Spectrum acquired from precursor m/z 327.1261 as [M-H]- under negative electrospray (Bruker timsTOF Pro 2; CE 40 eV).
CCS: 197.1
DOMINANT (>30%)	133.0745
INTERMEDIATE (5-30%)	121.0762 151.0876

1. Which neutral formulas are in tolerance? C17H17FN4O2 (-0.5 ppm), C12H18ClFN8 (+2.1 ppm), C13H23ClF2N2O3 (-9.6 ppm); 49 CHNOPSFCl formulas within 10 ppm
2. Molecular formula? C17H17FN4O2
3. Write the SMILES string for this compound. N#Cc1ccc(CNC(=O)C2CCCOC2c2ncc[nH]2)cc1F
4. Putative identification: (2R,3R)-N-[(4-cyano-3-fluorophenyl)methyl]-2-(1H-imidazol-2-yl)oxane-3-carboxamide
